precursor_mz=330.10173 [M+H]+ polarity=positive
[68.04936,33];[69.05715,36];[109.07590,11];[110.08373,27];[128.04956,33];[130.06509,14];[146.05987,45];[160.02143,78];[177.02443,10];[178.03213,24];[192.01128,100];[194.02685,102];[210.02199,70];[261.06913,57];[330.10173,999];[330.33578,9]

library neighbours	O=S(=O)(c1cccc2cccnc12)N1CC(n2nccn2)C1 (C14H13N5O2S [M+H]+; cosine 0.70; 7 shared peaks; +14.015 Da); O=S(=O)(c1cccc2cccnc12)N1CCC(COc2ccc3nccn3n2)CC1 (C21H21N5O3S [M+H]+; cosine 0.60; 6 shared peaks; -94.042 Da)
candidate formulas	C15H15N5O2S (-0.6 ppm), C9H18Cl2FN7O (+3.2 ppm), C10H18F3N5S2 (-3.4 ppm); 31 CHNOPSFCl formulas within 5 ppm
formula	C15H15N5O2S
rdbe	11
smiles	O=S(=O)(c1cccc2cccnc12)N1CCC(n2ccnn2)C1
instrument	Orbitrap ID-X
collision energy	NCE 20
